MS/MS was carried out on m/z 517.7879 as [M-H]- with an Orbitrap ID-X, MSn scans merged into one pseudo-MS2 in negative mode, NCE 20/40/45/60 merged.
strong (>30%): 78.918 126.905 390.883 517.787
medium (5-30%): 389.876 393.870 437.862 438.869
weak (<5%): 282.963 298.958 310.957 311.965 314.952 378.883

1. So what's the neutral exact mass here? 518.7967
2. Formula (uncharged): C15H8Br2INO2
3. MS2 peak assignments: 393.870 C14H6BrIN-, 390.883 C15H7Br2NO2-, 389.876 C15H6Br2NO2-, 126.905 I-, 78.918 Br-
4. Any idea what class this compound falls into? Organoheterocyclic compounds > Indoles and derivatives > Indolines
5. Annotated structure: O=C1Nc2ccc(I)cc2C1=Cc1cc(Br)c(O)c(Br)c1
